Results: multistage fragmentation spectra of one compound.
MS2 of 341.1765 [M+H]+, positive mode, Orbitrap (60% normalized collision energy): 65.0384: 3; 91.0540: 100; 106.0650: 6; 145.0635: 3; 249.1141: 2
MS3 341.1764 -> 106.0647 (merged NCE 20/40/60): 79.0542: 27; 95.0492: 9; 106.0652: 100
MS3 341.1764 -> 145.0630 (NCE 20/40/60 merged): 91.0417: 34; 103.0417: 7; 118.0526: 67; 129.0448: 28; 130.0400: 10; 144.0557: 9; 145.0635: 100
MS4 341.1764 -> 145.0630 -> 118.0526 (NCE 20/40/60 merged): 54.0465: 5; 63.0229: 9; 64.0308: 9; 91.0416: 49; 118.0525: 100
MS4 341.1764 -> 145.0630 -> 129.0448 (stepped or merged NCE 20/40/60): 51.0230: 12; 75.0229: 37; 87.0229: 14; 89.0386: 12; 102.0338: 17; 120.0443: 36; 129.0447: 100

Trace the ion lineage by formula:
C22H21N4+ -(C15H13N3)-> C7H8N+
C22H21N4+ -(C14H14N)-> C8H7N3+ -(CHN)-> C7H6N2+
C22H21N4+ -(C14H14N)-> C8H7N3+ -(H2N)-> C8H5N2+
FORMULA	C22H20N4
SMILES	c1ccc(CNc2nc(NCc3ccccc3)c3ccccc3n2)cc1
NAME	DBeQ
